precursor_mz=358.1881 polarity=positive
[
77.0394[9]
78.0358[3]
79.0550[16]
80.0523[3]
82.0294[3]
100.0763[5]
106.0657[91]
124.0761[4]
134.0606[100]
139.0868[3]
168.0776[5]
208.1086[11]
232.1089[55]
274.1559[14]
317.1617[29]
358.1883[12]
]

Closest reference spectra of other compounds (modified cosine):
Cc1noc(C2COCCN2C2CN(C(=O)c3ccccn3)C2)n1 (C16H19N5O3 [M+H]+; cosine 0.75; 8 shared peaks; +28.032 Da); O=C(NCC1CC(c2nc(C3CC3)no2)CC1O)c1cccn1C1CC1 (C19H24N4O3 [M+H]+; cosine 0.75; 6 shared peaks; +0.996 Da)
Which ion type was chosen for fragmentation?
[M+H]+
Candidate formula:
C18H23N5O3
Assign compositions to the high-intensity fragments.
232.1089 C12H14N3O2+, 134.0606 C8H8NO+, 106.0657 C7H8N+
Structure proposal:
Cc1noc(C2COCCN2C2CN(C(=O)c3cccn3C3CC3)C2)n1
Identified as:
4-[1-(1-cyclopropyl-1H-pyrrole-2-carbonyl)azetidin-3-yl]-3-(3-methyl-1,2,4-oxadiazol-5-yl)morpholine
Instrument:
Bruker timsTOF Pro 2
Energy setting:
20/40/60 eV combined
Collision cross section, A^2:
185.4
